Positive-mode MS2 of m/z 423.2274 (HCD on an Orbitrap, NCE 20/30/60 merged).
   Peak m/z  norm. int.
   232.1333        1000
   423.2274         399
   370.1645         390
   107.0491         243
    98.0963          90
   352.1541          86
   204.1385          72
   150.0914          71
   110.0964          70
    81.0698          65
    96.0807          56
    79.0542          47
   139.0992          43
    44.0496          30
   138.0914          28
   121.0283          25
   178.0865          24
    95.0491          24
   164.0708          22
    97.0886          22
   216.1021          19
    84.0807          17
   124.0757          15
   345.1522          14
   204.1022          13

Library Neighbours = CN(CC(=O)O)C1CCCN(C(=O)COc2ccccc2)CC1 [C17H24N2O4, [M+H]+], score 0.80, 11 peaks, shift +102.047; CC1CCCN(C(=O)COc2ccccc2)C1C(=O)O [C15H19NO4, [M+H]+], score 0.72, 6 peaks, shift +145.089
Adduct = [M+H]+
Formula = C25H30N2O4
Rdbe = 12
Smiles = O=C(COc1ccccc1)N1CCCC(COc2ccc(C(=O)N3CCCC3)cc2)C1
Name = 2-PHENOXY-1-(3-{[4-(PYRROLIDINE-1-CARBONYL)PHENOXY]METHYL}PIPERIDIN-1-YL)ETHAN-1-ONE
